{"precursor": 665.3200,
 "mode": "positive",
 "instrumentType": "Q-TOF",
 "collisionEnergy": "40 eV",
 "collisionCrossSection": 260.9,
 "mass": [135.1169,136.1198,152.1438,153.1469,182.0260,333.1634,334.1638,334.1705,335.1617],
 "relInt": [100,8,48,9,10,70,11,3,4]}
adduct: [2M+H]+
formula: C18H24N2O2S
smiles: s1c(C)ccc1C(=O)NCC(=O)NC12CC3CC(CC(C3)C1)C2
name: N-(adamantan-1-yl)-2-[(5-methylthiophen-2-yl)formamido]acetamide
